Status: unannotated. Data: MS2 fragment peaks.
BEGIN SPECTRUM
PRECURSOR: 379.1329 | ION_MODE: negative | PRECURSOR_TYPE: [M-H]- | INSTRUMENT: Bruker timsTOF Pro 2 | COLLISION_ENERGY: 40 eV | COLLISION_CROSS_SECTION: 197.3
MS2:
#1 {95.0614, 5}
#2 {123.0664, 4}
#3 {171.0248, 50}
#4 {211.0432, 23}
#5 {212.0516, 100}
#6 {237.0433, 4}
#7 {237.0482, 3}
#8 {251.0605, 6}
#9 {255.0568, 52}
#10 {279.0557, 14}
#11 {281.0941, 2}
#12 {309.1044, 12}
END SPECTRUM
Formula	C19H17FN6O2
Smiles	CCCC(NC(=O)c1ccc2noc(-c3ccc(F)cc3)c2c1)c1nnn[nH]1
